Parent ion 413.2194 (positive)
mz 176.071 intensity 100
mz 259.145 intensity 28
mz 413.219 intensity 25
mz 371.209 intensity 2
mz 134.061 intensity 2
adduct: [M+H]+
candidate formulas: C21H36Cl2F2O (+2.4 ppm), C22H28N4O4 (+2.6 ppm), C22H28F4N2O (-4.0 ppm), C21H33ClF4O (-8.4 ppm), C20H27F3N4O2 (+8.5 ppm); 93 CHNOPSFCl formulas within 10 ppm
formula: C22H28N4O4
smiles: CC(=O)Nc1cccc(C(=O)N2CCCCC2c2nnc(C3CCOCC3)o2)c1C
instrument: Bruker timsTOF Pro 2
collision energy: 20 eV
ccs: 200.0
